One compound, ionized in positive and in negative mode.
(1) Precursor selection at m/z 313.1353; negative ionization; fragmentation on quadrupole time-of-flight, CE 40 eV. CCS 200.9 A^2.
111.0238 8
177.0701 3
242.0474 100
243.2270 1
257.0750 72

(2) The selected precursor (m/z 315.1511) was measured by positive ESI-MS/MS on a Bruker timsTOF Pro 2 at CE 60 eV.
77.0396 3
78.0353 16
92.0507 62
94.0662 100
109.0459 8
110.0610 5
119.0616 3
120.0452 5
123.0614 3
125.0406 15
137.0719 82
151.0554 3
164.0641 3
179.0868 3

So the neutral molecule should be 314.1426 from 313.1353 as [M-H]-, 314.1438 from 315.1511 as [M+H]+.
Q: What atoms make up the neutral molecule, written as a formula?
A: C18H19FN2O2
Q: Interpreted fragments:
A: from the [M+H]+ precursor, 151.0554 C9H8FO+; 125.0406 C7H6FO+; 109.0459 C7H6F+
Q: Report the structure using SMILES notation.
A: Cc1cncc(C(=O)NC2CC(C)(C)Oc3cc(F)ccc32)c1
